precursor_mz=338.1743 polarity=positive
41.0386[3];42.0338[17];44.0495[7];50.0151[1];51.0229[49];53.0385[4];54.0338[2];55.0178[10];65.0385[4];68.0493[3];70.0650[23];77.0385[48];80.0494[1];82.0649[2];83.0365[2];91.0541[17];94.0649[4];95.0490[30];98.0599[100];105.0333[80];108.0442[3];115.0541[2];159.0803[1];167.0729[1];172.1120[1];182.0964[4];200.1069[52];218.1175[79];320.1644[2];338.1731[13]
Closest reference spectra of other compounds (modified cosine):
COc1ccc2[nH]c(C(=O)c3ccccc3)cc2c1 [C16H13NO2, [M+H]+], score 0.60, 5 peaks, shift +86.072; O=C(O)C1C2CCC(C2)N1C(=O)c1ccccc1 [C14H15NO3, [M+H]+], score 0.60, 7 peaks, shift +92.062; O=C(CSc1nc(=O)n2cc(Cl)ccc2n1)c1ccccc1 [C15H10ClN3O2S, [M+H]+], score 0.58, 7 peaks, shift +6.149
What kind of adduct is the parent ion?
[M+H]+
Predicted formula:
C21H23NO3
Annotate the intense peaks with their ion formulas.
218.1175 C13H16NO2+; 200.1069 C13H14NO+; 105.0333 C7H5O+; 98.0599 C5H8NO+; 51.0229 C4H3+
functional_groups:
ketone, alcohol, tertiary amine, benzene ring, pyrrolidine
In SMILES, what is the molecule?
CN1C(CC(=O)c2ccccc2)CC(O)C1CC(=O)c1ccccc1
Instrument:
Orbitrap ID-X, MSn scans merged into one pseudo-MS2
Energy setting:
stepped or merged NCE 15/20/40/60
